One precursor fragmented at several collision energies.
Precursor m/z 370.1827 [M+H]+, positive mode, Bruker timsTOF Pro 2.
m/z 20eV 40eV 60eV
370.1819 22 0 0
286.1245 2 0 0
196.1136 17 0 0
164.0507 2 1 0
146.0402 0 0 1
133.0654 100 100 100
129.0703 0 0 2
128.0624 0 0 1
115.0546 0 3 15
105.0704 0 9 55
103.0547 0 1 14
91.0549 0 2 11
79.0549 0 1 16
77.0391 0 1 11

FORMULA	C22H24FNO3
SMILES	O=C(CC1OCCc2ccccc21)N(c1cccc(F)c1)C1CCOCC1
